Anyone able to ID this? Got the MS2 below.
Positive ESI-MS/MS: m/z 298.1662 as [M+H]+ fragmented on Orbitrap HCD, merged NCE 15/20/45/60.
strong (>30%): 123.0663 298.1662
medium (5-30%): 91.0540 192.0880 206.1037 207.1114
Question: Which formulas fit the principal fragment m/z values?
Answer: 207.1114 C9H13N5O+, 206.1037 C9H12N5O+, 192.0880 C8H10N5O+, 123.0663 C5H7N4+, 91.0540 C7H7+
Question: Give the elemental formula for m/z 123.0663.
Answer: C5H7N4+
Question: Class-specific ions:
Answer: 91.0540 = benzyl/tropylium
Question: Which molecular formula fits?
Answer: C16H19N5O
Question: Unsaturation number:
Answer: 10
Question: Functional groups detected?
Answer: aniline nitrogen; benzene ring; pyrazole
Question: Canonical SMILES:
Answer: Cn1ncc(-c2noc(C(C)(C)Cc3ccccc3)n2)c1N
